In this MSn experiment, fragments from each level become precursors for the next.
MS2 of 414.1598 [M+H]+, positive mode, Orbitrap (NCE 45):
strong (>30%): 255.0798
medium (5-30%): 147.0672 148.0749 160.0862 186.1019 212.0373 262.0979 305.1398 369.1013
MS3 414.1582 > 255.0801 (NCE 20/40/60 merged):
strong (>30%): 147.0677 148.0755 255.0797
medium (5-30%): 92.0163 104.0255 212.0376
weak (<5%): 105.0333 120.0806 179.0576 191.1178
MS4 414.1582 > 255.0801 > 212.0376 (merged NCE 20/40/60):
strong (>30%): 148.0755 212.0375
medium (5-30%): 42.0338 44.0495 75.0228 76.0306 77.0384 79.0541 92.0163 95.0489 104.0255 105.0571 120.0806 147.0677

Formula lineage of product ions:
C20H24N5O3S+ -(C9H9N3)-> C11H15N2O3S+ -(C2H5N)-> C9H10NO3S+
FORMULA: C20H23N5O3S
SMILES: Cc1cc(-c2cccnc2)nn1CCNC(=O)c1ccc(S(=O)(=O)N(C)C)cc1
